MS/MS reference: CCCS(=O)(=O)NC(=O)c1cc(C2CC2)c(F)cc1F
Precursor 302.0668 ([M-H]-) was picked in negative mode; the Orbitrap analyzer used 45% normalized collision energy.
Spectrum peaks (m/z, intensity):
below 5%: 61.970, 100.040, 105.001, 176.050, 197.040
5-30%: 63.962, 302.065
above 30% of base peak: 41.998, 133.045, 151.055, 153.051
